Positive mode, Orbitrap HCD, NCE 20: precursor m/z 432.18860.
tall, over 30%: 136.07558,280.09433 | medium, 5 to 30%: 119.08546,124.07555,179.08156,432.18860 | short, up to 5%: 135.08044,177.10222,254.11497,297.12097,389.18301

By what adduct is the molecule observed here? [M+H]+
Write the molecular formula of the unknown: C23H24F3N3O2
What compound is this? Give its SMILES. Cc1cc(C)c(CNC(=O)c2c(C)cn(Cc3ccc(C(F)(F)F)cc3)c2C)c(=O)[nH]1
What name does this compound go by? DM-01
